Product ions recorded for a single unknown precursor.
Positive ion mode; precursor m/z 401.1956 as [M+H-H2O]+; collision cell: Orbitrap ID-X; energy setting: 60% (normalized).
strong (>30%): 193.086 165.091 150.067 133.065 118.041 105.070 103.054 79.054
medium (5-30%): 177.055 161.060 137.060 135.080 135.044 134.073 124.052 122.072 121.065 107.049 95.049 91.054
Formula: C23H30O7
Smiles: C=CCc1cc(OC)c(OC(C)C(O)c2cc(OC)c(OC)c(OC)c2)c(OC)c1
Name: 2-(4-Allyl-2,6-dimethoxyphenoxy)-1-(3,4,5-trimethoxyphenyl)-1-propanol
